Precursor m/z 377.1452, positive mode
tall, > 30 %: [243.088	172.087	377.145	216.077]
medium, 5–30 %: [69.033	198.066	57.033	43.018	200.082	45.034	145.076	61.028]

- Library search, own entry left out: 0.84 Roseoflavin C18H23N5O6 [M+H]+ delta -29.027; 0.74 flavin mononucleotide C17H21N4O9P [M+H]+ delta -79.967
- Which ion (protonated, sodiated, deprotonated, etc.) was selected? [M+H]+
- Exact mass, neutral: 376.1383
- Which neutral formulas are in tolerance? C12H27Cl2FN6S (+0.1 ppm), C17H20N4O6 (-1.0 ppm), C13H16F4N8O (-1.1 ppm); 54 CHNOPSFCl formulas within 5 ppm
- Neutral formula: C17H20N4O6
- What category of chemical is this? Alloxazines and isoalloxazines
- NPClassifier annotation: Alkaloids / Pseudoalkaloids
- What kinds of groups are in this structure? alcohol; benzene ring; pyrimidine
- Proposed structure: Cc1cc2nc3c(=O)[nH]c(=O)nc-3n(CC(O)C(O)C(O)CO)c2cc1C
- Compound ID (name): riboflavin
- Reported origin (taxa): Eremothecium gossypii, Homo sapiens, Formica polyctena, Escherichia coli, among others
- Instrument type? Orbitrap ID-X
- Collision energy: stepped or merged NCE 20/45/60
